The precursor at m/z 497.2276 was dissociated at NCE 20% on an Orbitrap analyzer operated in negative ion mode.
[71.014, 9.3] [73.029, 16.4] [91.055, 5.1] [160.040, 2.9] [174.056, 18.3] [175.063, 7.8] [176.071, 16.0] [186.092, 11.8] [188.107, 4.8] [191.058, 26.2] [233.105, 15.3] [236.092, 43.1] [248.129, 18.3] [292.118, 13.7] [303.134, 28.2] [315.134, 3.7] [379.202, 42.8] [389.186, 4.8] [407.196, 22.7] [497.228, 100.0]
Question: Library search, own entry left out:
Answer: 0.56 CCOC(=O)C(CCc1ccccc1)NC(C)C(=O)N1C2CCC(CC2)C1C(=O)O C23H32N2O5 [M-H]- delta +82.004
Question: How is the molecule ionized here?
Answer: [M-H]-
Question: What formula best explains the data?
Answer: C27H34N2O7
Question: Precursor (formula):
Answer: C27H33N2O7-
Question: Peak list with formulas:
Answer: 407.196 C24H27N2O4-, 379.202 C23H27N2O3-, 303.134 C16H19N2O4-, 248.129 C14H18NO3-, 236.092 C12H14NO4-, 191.058 C10H9NO3-, 174.056 C10H8NO2-, 73.029 C3H5O2-
Question: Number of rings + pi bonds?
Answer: 12
Question: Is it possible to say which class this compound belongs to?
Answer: Organic acids and derivatives > Carboxylic acids and derivatives > Amino acids, peptides, and analogues
Question: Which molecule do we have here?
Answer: Moexipril
Question: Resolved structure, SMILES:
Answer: CCOC(=O)C(CCc1ccccc1)NC(C)C(=O)N1Cc2cc(OC)c(OC)cc2CC1C(=O)O
